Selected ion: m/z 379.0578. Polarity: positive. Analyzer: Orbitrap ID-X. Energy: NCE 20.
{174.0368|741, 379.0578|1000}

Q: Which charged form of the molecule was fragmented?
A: [M+H]+
Q: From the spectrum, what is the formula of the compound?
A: C17H15FN2O3S2
Q: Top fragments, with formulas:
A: 174.0368 C10H8NS+
Q: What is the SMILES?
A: COc1ccc(F)cc1S(=O)(=O)NCc1cccnc1-c1ccsc1
